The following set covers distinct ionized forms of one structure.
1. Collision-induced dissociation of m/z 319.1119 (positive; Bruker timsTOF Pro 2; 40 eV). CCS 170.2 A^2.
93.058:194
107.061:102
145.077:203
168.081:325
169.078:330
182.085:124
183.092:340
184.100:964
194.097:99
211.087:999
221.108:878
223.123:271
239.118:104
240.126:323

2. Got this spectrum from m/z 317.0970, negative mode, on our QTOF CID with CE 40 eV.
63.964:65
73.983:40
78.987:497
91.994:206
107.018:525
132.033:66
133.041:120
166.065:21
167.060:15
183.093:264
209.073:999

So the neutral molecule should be 318.1046 from 319.1119 as [M+H]+, 318.1043 from 317.0970 as [M-H]-.
FORMULA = C16H18N2O3S
FRAGMENTS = from the [M+H]+ precursor, 240.126 C15H16N2O+, 221.108 C15H13N2+, 211.087 C13H11N2O+, 183.092 C12H11N2+, 168.081 C12H10N+
SMILES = c1ccccc1Nc1ccccc1NC(=O)C(C)S(C)(=O)=O
NAME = 2-methanesulfonyl-N-[2-(phenylamino)phenyl]propanamide
